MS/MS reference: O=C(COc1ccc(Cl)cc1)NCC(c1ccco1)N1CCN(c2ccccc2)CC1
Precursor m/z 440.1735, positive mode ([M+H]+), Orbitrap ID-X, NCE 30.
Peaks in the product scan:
abundant [over 30%]: 122.0599 / 163.1229 / 278.0578
less abundant [5 to 30%]: 94.0650 / 110.0599 / 141.0102 / 151.0626 / 250.0630
low abundance [up to 5%]: 55.0177 / 81.0334 / 150.0547 / 221.0365
